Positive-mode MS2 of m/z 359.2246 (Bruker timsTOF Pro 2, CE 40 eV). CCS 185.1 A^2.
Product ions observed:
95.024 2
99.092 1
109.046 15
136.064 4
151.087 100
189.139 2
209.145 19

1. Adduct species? [M+H]+
2. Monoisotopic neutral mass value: 358.2169
3. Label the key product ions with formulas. 209.145 C12H18FN2+; 151.087 C8H11N2O+; 136.064 C7H8N2O+; 109.046 C7H6F+
4. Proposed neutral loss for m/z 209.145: C8H10N2O
5. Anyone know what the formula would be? C20H27FN4O
6. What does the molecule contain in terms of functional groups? amide; tertiary amine; benzene ring; pyrazole; aryl fluoride
7. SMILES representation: CC(C)(C)c1n[nH]cc1C(=O)N1CCCN(Cc2ccc(F)cc2)CC1
